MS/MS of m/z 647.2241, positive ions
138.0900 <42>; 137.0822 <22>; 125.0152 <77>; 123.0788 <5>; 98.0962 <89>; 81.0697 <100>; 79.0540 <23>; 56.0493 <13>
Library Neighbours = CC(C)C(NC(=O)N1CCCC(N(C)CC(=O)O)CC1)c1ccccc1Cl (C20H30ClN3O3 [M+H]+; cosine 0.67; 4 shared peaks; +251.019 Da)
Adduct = [M+H]+
Candidate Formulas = C27H40ClN4O10P (-0.4 ppm), C25H36FN6O11P (+0.7 ppm), C30H39ClN6O4S2 (+0.9 ppm), C20H45ClFN6O8PS2 (+2.7 ppm), C19H40ClF4N10O2PS2 (+4.5 ppm); 496 CHNOPSFCl formulas within 5 ppm
Formula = C30H39ClN6O4S2
Precursor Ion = C30H40ClN6O4S2+
Fragments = 138.0900 C6H10N4+, 125.0152 C7H6Cl+, 98.0962 C6H12N+, 81.0697 C6H9+, 79.0540 C6H7+
Groups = primary amine, sulfonamide, benzene ring, pyrimidine, aryl chloride
Smiles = CNc1nccc(CN(C2CCC(N)CC2)S(=O)(=O)c2ccc(S(=O)(=O)N(Cc3ccc(Cl)cc3)C3CCCC3)cc2)n1
Name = Deltasonamide 2
Instrument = Orbitrap ID-X
Collision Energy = 60% (normalized)
